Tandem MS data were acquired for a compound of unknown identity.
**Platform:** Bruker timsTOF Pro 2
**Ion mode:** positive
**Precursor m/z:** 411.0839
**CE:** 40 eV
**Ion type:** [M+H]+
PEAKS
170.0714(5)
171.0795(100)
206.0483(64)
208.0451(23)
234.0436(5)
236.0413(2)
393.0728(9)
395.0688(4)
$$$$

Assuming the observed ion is [M+H]+, M is 411.0839 - 1.0073 = 410.0766 Da.
Mass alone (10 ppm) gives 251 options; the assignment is C18H14ClF3N4O2, error +2.2 ppm, RDBE 12.
The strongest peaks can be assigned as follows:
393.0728 C18H13ClF3N4O+, loss of water (H2O)
206.0483 C10H9ClN3+, loss of C8H6F3NO2
170.0714 C10H8N3+, loss of C8H7ClF3NO2
Structural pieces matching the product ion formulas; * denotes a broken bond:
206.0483 *c1nc(-n2nc(C)cc2C)ccc1Cl
170.0714 *c1ccc(-n2nc(C)cc2C)nc1*
Structure: c1(NC(=O)c2nc(-n3nc(C)cc3C)ccc2Cl)ccc(OC(F)(F)F)cc1 (C18H14ClF3N4O2).
